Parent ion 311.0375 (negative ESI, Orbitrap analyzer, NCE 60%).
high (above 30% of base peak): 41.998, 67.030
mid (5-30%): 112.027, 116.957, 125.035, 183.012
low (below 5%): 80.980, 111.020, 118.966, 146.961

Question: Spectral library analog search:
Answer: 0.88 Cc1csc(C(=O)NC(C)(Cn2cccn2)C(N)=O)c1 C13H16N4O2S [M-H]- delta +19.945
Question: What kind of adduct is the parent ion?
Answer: [M-H]-
Question: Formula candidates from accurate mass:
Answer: C12H13ClN4O2S (0.0 ppm), C18H5FN4O (+0.1 ppm), C12H12F4O3S (+1.4 ppm), C6H13F4N4O2PS (+4.7 ppm); 43 CHNOPSFCl formulas within 5 ppm
Question: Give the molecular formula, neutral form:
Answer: C12H13ClN4O2S
Question: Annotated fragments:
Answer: 125.035 C5H5N2O2-; 116.957 C4H2ClS-; 80.980 C4HS-; 67.030 C3H3N2-; 41.998 CNO-
